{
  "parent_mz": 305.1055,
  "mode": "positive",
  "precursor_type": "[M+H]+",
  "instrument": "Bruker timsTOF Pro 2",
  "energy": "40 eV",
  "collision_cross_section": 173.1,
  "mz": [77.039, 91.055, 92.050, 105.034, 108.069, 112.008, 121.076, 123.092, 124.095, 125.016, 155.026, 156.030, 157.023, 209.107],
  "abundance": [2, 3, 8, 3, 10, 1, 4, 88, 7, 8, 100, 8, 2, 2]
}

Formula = C16H17ClN2O2
Name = 2-(4-chloro-3-methoxyphenyl)-N-methyl-N-(6-methylpyridin-2-yl)acetamide
Smiles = COc1cc(CC(=O)N(C)c2cccc(C)n2)ccc1Cl
